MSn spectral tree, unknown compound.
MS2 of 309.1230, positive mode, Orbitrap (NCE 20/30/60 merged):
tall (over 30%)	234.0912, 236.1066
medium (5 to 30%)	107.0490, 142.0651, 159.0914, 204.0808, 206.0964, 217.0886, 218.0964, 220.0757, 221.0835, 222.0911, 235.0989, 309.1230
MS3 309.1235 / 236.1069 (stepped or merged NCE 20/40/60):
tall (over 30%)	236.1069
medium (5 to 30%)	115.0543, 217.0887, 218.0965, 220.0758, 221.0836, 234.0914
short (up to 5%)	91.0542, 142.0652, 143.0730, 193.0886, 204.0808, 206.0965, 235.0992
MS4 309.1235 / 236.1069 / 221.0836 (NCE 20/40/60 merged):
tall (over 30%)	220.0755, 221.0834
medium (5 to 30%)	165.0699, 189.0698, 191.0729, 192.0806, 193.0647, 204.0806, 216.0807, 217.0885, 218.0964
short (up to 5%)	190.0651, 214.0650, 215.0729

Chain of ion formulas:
C18H17N2O3+, minus C2H3NO2 gives C16H14NO+, minus CH3 gives C15H11NO+
What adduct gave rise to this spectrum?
[M+H]+
State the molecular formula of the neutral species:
C18H16N2O3
Name:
1-(4-hydroxyphenyl)-2,3,4,9-tetrahydro-1H-beta-carboline-3-carboxylic acid
Deduced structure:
O=C(O)C1Cc2c([nH]c3ccccc23)C(c2ccc(O)cc2)N1
